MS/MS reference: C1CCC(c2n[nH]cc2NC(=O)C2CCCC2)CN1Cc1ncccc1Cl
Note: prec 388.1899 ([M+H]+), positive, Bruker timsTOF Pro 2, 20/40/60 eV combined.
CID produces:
mz <- c(136.0876, 150.1033, 162.1032, 179.1301, 195.0692, 275.1873, 292.1330, 388.1911)
abundance <- c(4, 6, 4, 11, 8, 24, 9, 100)
assignment <- c("C7H10N3+", "C8H12N3+", "C9H12N3+", NA, "C10H12ClN2+", "C15H23N4O+", "C14H19ClN5+", "C20H27ClN5O+")
Ion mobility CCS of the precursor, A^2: 194.8
